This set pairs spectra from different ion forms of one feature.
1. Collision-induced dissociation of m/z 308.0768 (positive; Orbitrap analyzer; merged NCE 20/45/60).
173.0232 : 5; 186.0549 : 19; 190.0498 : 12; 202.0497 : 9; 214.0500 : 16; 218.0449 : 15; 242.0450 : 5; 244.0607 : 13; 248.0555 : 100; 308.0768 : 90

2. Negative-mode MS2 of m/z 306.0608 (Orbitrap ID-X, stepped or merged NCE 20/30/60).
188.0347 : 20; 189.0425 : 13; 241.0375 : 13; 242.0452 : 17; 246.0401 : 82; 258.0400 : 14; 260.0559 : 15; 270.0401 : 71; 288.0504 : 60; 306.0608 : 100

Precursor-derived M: 307.0695 from 308.0768 as [M+H]+, 307.0681 from 306.0608 as [M-H]-.
{"formula": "C14H13NO7", "fragments": "from the [M+H]+ precursor, 248.0555 C12H10NO5+; 244.0607 C13H10NO4+; 218.0449 C11H8NO4+; 214.0500 C12H8NO3+; 186.0549 C11H8NO2+", "class": "Benzoquinolines", "smiles": "O=C1NC2C(=CC(O)C(O)C2O)c2cc3c(c(O)c21)OCO3", "name": "Narciclasine", "reported_from": "Hymenocallis littoralis, Lycoris sanguinea, Lycoris radiata, among others"}
